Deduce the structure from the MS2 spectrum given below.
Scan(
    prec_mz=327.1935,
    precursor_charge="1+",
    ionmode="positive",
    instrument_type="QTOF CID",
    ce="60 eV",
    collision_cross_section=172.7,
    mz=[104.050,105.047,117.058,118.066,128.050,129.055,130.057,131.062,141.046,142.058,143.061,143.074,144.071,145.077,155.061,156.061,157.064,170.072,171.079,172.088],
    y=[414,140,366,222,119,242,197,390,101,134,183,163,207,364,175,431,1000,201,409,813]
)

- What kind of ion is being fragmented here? [M+H]+
- Empirical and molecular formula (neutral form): C17H22N6O
- Detected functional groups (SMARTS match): tertiary amine; urea; pyridine; piperidine; pyrazole
- Write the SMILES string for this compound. CN1C(=O)NC2CN(Cc3cn(C)nc3-c3ccncc3)CCC21
